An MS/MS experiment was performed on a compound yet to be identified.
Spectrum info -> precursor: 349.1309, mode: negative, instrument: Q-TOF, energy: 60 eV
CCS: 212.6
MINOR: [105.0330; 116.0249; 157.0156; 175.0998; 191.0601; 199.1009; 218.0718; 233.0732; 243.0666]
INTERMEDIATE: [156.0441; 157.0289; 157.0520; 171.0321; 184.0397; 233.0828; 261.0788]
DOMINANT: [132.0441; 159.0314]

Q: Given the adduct [M-H]-, what is the neutral mass? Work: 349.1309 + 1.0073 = 350.1382 Da.
Considering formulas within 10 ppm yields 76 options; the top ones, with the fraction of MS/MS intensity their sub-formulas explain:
C19H18N4O3 +0.8 ppm, 100%
C12H18N10OS -1.1 ppm, 100%
C13H19N8O2P +3.8 ppm, 100%
C17H23N2O4P -3.9 ppm, 100%
C18H23ClN2O3 -4.4 ppm, 100%
Result: C19H18N4O3 (+0.8 ppm, RDBE 13). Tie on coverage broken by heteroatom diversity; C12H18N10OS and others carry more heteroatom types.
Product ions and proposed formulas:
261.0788 C15H9N4O-, loss of C4H8O2
233.0828 C14H9N4-, loss of C5H8O3
171.0321 C8H3N4O-, loss of C11H14O2
159.0314 C7H3N4O-, loss of C12H14O2
157.0289 C10H5O2-, loss of C9H12N4O
156.0441 C10H6NO-, loss of C9H11N3O2
132.0441 C8H6NO-, loss of C11H11N3O2
It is 1-oxo-N-[1-(propan-2-yl)-1H-pyrazolo[3,4-b]pyridin-5-yl]-3,4-dihydro-1H-2-benzopyran-3-carboxamide, C19H18N4O3; SMILES string CC(C)n1ncc2cc(NC(=O)C3Cc4ccccc4C(=O)O3)cnc21.
